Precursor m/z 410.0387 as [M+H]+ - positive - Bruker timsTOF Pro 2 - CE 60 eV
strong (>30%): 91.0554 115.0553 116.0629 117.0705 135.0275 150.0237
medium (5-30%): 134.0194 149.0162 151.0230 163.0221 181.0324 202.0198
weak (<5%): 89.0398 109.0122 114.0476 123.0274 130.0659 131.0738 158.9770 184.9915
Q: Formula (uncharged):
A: C19H17Cl2NO3S
Q: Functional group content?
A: amide, benzene ring, aryl chloride
Q: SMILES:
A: C(=O)(NC1(c2c(Cl)cccc2Cl)CC1)C1CCS(=O)(=O)c2ccccc21
